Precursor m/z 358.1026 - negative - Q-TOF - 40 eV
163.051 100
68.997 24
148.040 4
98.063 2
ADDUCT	[M-H]-
CANDIDATE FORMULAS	C11H26N3O4PS2 (-1.0 ppm), C15H16F3N3O4 (+1.6 ppm), C12H20ClF6NO2 (+3.3 ppm), C23H18ClNO (+6.1 ppm), C18H21N3OS2 (-7.6 ppm); 93 CHNOPSFCl formulas within 10 ppm
FORMULA	C15H16F3N3O4
SMILES	Cc1occc1-c1cc(NC(=O)N2CCC(O)(C(F)(F)F)CC2)no1
